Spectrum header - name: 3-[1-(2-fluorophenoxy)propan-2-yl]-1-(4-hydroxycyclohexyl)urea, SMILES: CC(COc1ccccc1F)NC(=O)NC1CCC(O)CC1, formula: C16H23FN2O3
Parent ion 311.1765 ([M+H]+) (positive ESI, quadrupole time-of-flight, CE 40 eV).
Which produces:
# major (> 30 %)
125.040 [C7H6FO+] 153.072 [C9H10FO+]
# moderate (5–30 %)
79.054 [C6H7+] 81.071 [C6H9+] 83.030 [C5H4F+] 97.045 [C6H6F+] 101.072 [C4H9N2O+] 111.025 [C6H4FO+] 113.040 [C6H6FO+] 170.099 [C9H13FNO+]
# minor (≤ 5 %)
77.040 95.030 [C6H4F+] 105.071 125.077 [C8H10F+]
